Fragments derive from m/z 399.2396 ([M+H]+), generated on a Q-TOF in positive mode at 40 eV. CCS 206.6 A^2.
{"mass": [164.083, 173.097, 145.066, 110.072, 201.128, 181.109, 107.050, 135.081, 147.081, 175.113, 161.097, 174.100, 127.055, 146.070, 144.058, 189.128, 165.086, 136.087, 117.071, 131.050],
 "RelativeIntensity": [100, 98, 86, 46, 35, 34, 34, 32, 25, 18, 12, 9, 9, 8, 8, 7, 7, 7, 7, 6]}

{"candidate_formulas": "C22H30N4O3 (+1.3 ppm), C18H34F3N2O2P (+3.3 ppm), C12H28F6N8 (-4.5 ppm), C14H35ClN8OS (-5.0 ppm), C17H28F2N8O (-7.8 ppm); 59 CHNOPSFCl formulas within 10 ppm", "formula": "C22H30N4O3", "smiles": "CCOc1ccc(C2(CNC3CCN(c4cnn(C)c4)C3=O)CCOCC2)cc1", "name": "3-({[4-(4-ethoxyphenyl)oxan-4-yl]methyl}amino)-1-(1-methyl-1H-pyrazol-4-yl)pyrrolidin-2-one"}
